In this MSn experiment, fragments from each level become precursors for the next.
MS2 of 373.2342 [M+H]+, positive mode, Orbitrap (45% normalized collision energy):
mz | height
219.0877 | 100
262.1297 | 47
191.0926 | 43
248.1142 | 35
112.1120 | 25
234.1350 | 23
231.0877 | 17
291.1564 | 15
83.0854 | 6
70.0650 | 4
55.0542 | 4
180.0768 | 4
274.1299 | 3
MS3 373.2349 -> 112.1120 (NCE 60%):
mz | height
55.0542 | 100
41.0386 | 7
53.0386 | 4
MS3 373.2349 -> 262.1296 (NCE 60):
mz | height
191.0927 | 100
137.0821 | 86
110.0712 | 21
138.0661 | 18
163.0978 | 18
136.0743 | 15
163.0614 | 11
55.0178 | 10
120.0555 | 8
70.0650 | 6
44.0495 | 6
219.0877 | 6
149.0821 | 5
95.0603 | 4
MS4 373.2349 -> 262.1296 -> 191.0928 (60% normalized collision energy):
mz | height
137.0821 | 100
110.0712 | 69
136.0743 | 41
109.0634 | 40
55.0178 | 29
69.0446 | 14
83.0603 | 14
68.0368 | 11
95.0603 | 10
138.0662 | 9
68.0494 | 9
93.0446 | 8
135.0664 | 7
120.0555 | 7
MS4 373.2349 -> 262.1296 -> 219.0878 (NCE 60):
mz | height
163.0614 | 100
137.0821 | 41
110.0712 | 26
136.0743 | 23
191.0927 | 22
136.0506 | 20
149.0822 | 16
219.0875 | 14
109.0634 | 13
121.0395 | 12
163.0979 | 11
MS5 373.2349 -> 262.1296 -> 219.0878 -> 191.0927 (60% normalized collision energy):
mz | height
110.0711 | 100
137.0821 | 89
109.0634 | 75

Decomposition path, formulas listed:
C19H29N6O2+ -(C12H15N5O2)-> C7H14N+
C19H29N6O2+ -(C7H13N)-> C12H16N5O2+ -(C3H5NO)-> C9H11N4O+
C19H29N6O2+ -(C7H13N)-> C12H16N5O2+ -(C2H5N)-> C10H11N4O2+ -(CO)-> C9H11N4O+
{"formula": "C19H28N6O2", "name": "1-cyclohexyl-5-oxo-N-[2-(piperazin-1-yl)pyrimidin-5-yl]pyrrolidine-3-carboxamide", "smiles": "O=C(Nc1cnc(N2CCNCC2)nc1)C1CC(=O)N(C2CCCCC2)C1"}
